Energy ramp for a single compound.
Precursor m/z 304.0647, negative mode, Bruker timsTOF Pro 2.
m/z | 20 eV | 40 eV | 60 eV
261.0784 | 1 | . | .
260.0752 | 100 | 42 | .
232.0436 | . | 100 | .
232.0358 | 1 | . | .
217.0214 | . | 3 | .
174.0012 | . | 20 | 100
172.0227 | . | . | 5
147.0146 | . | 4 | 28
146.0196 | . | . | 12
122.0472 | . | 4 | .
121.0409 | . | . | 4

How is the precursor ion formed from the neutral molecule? [M-H]-
Elemental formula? C15H15NO4S
Proposed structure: COC1(C(=O)Nc2ccc3sc(C(=O)O)cc3c2)CCC1
